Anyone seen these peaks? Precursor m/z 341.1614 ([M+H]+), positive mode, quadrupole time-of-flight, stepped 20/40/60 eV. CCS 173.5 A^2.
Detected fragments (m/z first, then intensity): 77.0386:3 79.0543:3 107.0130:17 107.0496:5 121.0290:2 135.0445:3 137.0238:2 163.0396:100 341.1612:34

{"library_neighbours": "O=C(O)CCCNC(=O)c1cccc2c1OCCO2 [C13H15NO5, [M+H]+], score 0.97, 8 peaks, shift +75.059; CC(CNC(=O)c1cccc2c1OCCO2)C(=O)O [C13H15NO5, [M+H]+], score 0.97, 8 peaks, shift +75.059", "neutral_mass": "340.1535", "formula": "C18H20N4O3", "fragments": "163.0396 C9H7O3+, 135.0445 C8H7O2+, 107.0496 C7H7O+, 107.0130 C6H3O2+, 79.0543 C6H7+, 77.0386 C6H5+", "smiles": "O=C(c1cccc2c1OCCO2)N1CCC(Nc2cccnn2)CC1"}
